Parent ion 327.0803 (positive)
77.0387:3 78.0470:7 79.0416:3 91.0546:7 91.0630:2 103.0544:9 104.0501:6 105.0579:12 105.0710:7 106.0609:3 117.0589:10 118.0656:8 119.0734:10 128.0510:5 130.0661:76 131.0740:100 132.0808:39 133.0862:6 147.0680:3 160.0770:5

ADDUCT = [M+H-NH3]+
FORMULA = C17H17N3O3S
DIAGNOSTIC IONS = 91.0546 = benzyl/tropylium
RDBE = 11
SMILES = N#Cc1cccc(OCCN2CCc3cc(S(N)(=O)=O)ccc32)c1
INSTRUMENT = Bruker timsTOF Pro 2
COLLISION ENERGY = 60 eV
CCS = 169.3
